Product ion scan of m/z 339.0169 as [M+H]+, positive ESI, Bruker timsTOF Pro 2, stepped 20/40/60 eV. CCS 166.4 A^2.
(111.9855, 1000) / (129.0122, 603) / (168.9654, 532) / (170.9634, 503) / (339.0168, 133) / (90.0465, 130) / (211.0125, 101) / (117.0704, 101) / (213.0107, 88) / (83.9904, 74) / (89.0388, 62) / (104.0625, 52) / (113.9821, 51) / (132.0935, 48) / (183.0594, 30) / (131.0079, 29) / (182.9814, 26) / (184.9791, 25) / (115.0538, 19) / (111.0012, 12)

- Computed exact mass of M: 338.0088
- Write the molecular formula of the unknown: C14H15BrN2OS
- Assign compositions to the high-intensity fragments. 211.0125 C10H12Br+; 129.0122 C4H5N2OS+; 111.9855 C4H2NOS+
- Structural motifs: amide; benzene ring; thiazole; aryl bromide
- Structure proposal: CC(C)(CNC(=O)c1cscn1)c1ccc(Br)cc1
